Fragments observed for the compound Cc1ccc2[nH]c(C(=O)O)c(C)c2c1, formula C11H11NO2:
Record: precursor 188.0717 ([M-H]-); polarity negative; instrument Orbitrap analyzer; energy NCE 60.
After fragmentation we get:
5 to 30%: 160.0759 [C10H10NO-] 143.0732 [C10H9N-] 142.0656 [C10H8N-]. over 30%: 144.0812 [C10H10N-].
